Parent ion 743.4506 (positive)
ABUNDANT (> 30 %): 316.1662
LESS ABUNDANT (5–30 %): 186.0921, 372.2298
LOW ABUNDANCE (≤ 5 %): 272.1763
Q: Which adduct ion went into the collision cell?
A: [2M+H]+
Q: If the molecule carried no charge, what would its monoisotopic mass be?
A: 371.2209
Q: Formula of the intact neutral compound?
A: C21H29N3O3
Q: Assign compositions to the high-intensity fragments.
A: 372.2298 C21H30N3O3+; 316.1662 C17H22N3O3+; 186.0921 C12H12NO+
Q: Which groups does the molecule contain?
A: amide; carbamate; benzene ring; indole; piperazine
Q: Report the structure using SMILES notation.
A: CCCn1cc(C(=O)N2CCN(C(=O)OC(C)(C)C)CC2)c2ccccc21
Q: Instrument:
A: Bruker timsTOF Pro 2
Q: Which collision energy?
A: 40 eV
Q: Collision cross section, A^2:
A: 291.5
